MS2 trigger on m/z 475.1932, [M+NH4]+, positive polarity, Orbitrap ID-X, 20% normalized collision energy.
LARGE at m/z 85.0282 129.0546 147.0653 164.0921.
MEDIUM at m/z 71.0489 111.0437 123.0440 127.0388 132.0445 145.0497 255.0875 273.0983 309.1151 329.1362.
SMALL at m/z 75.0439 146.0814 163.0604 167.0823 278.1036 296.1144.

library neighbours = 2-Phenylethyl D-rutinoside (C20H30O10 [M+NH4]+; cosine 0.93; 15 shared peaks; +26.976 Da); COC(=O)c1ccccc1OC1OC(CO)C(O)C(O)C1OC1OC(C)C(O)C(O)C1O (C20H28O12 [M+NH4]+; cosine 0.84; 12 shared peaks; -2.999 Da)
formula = C20H27NO11
precursor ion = C20H31N2O11+
fragments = 255.0875 C12H15O6+; 147.0653 C6H11O4+; 132.0445 C8H6NO+; 129.0546 C6H9O3+; 127.0388 C6H7O3+; 111.0437 C6H7O2+; 85.0282 C4H5O2+; 71.0489 C4H7O+
smiles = CC1OC(OC2C(OC(C#N)c3ccc(O)cc3)OC(CO)C(O)C2O)C(O)C(O)C1O
